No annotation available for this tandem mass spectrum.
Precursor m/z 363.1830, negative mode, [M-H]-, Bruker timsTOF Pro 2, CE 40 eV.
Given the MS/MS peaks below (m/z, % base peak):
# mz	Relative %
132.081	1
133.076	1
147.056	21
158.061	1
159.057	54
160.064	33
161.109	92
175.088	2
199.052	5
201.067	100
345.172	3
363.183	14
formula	C21H24N4O2
smiles	Cc1[nH]c(=O)c(C#N)c(C)c1CCC(=O)Nc1cccc(N2CCCC2)c1
